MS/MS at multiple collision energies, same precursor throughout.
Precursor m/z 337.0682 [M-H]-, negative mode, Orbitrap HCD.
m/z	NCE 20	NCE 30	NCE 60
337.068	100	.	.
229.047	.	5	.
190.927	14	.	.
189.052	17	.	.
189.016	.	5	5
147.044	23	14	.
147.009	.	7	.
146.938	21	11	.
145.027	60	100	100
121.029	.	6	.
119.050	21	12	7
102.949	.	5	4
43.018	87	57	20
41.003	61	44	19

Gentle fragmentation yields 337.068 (C17H12F3O4-) as the main ion, while stronger fragmentation makes 145.027 (C7H4F3-) the main ion.
1. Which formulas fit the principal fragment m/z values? 147.044 C9H7O2-; 145.027 C7H4F3-; 119.050 C8H7O-; 43.018 C2H3O-; 41.003 C2HO-
2. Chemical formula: C17H13F3O4
3. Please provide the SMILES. CC(OC(=O)c1ccccc1C(=O)O)c1ccccc1C(F)(F)F
